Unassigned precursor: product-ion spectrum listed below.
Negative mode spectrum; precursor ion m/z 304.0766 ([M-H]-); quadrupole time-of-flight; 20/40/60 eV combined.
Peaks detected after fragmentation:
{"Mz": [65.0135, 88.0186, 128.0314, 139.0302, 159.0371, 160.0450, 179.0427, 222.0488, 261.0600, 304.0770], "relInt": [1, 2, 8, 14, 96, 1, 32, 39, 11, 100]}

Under [M-H]-, neutral M equals 304.0766 + 1.0073 = 305.0839 Da.
Elemental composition C12H9F2N7O (+0.7 ppm, RDBE 11), picked from 53 formulas within 10 ppm.
Peak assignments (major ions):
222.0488 C10H6F2N3O-, loss of C2H2N4
179.0427 C9H5F2N2-, loss of C3H3N5O
139.0302 C9H3N2-, loss of C3H5F2N5O
Observed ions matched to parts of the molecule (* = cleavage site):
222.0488 *NC(=O)c1ccn(-c2ccc(F)cc2F)n1
179.0427 *c1ccn(-c2ccc(F)cc2F)n1
Hence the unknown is O=C(NCc1nnn[nH]1)c1ccn(-c2ccc(F)cc2F)n1, corresponding to C12H9F2N7O.
